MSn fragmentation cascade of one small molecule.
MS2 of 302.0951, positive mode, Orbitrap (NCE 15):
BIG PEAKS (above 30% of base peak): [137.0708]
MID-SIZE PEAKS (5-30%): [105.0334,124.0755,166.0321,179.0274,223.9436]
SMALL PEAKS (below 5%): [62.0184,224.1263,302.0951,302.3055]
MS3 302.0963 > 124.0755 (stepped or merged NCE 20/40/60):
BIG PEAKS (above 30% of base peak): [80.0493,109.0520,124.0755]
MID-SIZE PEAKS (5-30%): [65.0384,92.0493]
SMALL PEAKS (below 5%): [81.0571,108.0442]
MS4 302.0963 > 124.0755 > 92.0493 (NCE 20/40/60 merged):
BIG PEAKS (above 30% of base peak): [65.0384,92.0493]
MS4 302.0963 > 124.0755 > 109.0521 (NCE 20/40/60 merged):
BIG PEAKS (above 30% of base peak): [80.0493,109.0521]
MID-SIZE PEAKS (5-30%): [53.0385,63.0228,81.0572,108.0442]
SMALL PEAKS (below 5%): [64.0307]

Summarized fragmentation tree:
C15H16N3O2S+ -(C8H6N2OS)-> C7H10NO+ -(CH4O)-> C6H6N+
C15H16N3O2S+ -(C8H6N2OS)-> C7H10NO+ -(CH3)-> C6H7NO+
{"adduct": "[M+H]+", "formula": "C15H15N3O2S", "smiles": "COc1ccccc1NC(=S)NNC(=O)c1ccccc1"}
